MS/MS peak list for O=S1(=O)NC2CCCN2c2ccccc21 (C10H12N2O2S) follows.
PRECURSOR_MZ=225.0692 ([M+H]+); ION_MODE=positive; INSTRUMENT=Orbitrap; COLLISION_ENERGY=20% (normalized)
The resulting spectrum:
144.0808 43
148.0215 17
162.0374 19
165.0068 17
183.0173 5
190.0323 5
225.0695 100
